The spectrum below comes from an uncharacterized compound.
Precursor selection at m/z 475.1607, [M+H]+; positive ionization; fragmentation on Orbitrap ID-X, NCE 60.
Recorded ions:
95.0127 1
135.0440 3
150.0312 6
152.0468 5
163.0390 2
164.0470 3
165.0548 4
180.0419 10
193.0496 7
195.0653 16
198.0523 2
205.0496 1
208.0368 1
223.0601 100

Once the [M+H]+ adduct is accounted for, M = 475.1607 - 1.0073 = 474.1534 Da.
Formula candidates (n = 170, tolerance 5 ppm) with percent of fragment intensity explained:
C25H30O5S2 -0.1 ppm, 100%
C21H27FO11 -0.7 ppm, 100%
C25H22N4O6 -1.1 ppm, 100%
C24H26O10 +1.7 ppm, 100%
Rather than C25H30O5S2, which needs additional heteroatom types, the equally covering C24H26O10 is selected (+1.7 ppm, RDBE 12).
Key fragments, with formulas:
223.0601 C11H11O5+, loss of C13H16O5
195.0653 C10H11O4+, loss of C14H16O6
193.0496 C10H9O4+, loss of C14H18O6
180.0419 C9H8O4+, loss of C15H19O6
165.0548 C9H9O3+, loss of C15H18O7
152.0468 C8H8O3+, loss of C16H19O7
150.0312 C8H6O3+, loss of C16H21O7
Fragment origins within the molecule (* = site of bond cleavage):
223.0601 *C(=O)c1c(OC)cc(OC)cc1C(=O)OC
195.0653 *c1c(OC)cc(OC)cc1C(=O)OC
193.0496 *c1c(OC)cc(OC)cc1C(=O)OC
Note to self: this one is COC(=O)c1cc(OC)cc(OC)c1C(=O)c1c(OC)cc2c(c1O)C1CCC(O)C(C)(O2)O1, C24H26O10.
Any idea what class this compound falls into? Benzenoids > Benzene and substituted derivatives > Benzophenones
